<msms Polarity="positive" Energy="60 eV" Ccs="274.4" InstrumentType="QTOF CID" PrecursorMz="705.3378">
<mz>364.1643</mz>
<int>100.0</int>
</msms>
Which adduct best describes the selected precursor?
[2M+Na]+
Assigned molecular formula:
C19H23N3O3
Which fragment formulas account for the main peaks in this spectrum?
364.1643 C19H23N3NaO3+
